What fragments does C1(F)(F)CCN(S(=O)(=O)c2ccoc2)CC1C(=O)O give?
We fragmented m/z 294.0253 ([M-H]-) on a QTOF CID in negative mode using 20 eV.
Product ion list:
strong (>30%): 210.023 230.029 250.036
medium (5-30%): 130.980
weak (<5%): 146.061 294.025
